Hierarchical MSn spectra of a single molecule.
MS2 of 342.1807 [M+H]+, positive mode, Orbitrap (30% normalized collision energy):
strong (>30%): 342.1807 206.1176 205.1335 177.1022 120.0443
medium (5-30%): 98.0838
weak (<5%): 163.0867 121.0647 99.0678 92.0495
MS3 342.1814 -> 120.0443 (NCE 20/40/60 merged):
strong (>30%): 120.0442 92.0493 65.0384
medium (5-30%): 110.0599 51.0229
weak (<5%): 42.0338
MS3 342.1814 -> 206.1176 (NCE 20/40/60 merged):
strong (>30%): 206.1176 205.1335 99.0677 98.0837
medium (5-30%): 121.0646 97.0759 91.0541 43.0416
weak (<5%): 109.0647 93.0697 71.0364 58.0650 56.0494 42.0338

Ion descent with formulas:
C19H24N3O3+ -(C12H18N2O2)-> C7H6NO+
C19H24N3O3+ -(C7H8N2O)-> C12H16NO2+
{"formula": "C19H23N3O3", "smiles": "Cc1cccc(OCC(=O)NCCCNC(=O)c2ccc(C)nc2)c1"}
